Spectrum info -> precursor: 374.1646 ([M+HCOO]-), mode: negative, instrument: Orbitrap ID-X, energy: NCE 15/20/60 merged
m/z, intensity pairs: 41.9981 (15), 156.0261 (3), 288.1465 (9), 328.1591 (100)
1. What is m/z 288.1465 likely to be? C14H18N5O2-
2. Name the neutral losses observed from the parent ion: CH2O2 (formic acid from the adduct) to 328.1591
3. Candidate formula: C14H21F2N5O2
4. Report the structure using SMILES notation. CC(C)Cn1ncc(NC(=O)N2CCNC(=O)C2C)c1C(F)F
